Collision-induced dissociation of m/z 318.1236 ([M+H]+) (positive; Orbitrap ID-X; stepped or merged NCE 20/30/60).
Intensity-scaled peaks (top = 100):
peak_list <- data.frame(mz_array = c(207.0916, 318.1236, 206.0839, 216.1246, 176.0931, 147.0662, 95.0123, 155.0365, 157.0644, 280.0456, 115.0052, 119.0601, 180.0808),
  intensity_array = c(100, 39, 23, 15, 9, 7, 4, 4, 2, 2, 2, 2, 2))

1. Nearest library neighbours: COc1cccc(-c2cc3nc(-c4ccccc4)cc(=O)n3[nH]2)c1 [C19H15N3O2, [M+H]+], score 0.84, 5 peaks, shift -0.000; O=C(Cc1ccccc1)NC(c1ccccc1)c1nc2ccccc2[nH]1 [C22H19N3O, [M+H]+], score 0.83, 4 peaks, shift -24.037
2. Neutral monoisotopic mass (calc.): 317.1164
3. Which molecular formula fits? C19H15N3O2
4. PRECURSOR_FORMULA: C19H16N3O2+
5. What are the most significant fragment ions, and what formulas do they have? 207.0916 C14H11N2+, 206.0839 C14H10N2+, 95.0123 C5H3O2+
6. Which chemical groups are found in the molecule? amide; benzene ring; furan; imidazole
7. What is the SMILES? O=C(NC(c1ccccc1)c1nc2ccccc2[nH]1)c1ccco1
